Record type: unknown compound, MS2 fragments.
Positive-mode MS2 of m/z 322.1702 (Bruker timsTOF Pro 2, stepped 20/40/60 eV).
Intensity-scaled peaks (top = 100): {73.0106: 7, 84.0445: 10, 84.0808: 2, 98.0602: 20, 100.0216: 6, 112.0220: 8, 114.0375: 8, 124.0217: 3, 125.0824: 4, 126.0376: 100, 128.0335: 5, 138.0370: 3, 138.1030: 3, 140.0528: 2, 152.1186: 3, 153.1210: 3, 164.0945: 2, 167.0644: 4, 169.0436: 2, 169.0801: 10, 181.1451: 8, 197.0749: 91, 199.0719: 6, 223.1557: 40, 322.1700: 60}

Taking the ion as [M+H]+, the neutral mass is 322.1702 - 1.0073 = 321.1629 Da.
25 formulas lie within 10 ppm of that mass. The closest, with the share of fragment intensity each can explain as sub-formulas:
C12H24FN5O2S -1.7 ppm, 97%
C15H23N5OS +1.8 ppm, 96%
C13H28N3O2PS -3.3 ppm, 94%
Coverage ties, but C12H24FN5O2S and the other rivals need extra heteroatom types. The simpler C15H23N5OS is right (+1.8 ppm; RDBE 7).
Major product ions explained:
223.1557 C11H19N4O+, loss of C4H5NS
197.0749 C9H13N2OS+, loss of C6H11N3
126.0376 C6H8NS+, loss of C9H16N4O
98.0602 C5H8NO+, loss of C10H16N4S
84.0445 C4H6NO+, loss of C11H18N4S
Final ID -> c1nc(CN2CCOC(c3nc(C)cs3)C2)n(CC(C)C)n1 | C15H23N5OS
